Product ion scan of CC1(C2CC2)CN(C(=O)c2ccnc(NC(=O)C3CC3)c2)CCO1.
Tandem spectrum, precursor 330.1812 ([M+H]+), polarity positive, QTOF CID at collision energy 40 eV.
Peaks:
above 30% of base peak:
189.0663 [C10H9N2O2+] 262.1554 [C14H20N3O2+]
5-30%:
139.0507 161.0714 [C9H9N2O+] 163.1234 [C10H15N2+] 164.0822 [C8H10N3O+] 207.0771 233.0926 [C12H13N2O3+] 234.1605 [C13H20N3O+] 312.1706 [C18H22N3O2+]
below 5%:
69.0340 [C4H5O+] 81.0700 [C6H9+] 121.0398 [C6H5N2O+] 124.1127 [C8H14N+] 133.0771 [C8H9N2+] 182.0928 231.1501 [C14H19N2O+] 330.1814 [C18H24N3O3+]
